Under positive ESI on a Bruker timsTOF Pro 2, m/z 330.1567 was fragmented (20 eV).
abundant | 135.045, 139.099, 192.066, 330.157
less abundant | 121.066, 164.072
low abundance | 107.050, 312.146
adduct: [M+H]+
formula: C16H19N5O3
smiles: COc1cccc(C(=O)NCC(=O)N2CCn3nc(C)nc3C2)c1
